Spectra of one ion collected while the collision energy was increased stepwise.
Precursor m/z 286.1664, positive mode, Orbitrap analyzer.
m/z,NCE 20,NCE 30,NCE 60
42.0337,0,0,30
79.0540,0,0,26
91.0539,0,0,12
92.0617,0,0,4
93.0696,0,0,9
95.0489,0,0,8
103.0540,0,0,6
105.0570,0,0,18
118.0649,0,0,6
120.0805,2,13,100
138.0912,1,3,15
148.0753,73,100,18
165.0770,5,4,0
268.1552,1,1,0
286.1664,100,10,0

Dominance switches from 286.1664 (C15H20N5O+) to 120.0805 (C8H10N+) across the collision energy range.
{"adduct": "[M+H]+", "fragments": "148.0753 C9H10NO+; 120.0805 C8H10N+; 105.0570 C7H7N+; 91.0539 C7H7+; 79.0540 C6H7+; 42.0337 C2H4N+", "formula": "C15H19N5O", "smiles": "Cc1nnc(NC(=O)c2cccc(N(C)C)c2)n1C1CC1"}
